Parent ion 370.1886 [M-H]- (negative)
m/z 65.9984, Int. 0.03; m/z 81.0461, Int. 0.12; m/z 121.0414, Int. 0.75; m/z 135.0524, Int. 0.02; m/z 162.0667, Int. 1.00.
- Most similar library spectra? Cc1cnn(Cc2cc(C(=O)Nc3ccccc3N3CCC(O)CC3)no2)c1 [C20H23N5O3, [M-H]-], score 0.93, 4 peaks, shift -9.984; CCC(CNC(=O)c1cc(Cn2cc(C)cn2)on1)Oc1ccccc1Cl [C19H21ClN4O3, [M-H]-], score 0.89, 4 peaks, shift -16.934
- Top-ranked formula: C19H25N5O3
- Parent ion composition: C19H24N5O3-
- Top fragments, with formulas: 162.0667 C8H8N3O-; 121.0414 C6H5N2O-; 81.0461 C4H5N2-
- SMILES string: C=CCNC(=O)C1(NC(=O)c2cc(Cn3cc(C)cn3)on2)CCCCC1
- Which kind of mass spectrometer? Bruker timsTOF Pro 2
- Which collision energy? 40 eV
- Collision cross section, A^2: 200.3
